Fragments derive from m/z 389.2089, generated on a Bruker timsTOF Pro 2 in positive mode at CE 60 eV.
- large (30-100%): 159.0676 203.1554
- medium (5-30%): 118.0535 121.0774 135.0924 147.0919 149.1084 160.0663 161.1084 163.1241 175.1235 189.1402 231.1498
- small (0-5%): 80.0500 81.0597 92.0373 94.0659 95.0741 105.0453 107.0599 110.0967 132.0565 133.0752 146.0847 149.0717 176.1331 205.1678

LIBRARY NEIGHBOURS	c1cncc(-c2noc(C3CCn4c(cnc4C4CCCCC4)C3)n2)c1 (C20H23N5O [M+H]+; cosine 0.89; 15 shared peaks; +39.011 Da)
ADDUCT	[M+H]+
FORMULA	C22H24N6O
RDBE	14
SMILES	c1(C2CCCCC2)ncc2n1CCC(c1nc(-c3cnc4ccccn34)no1)C2
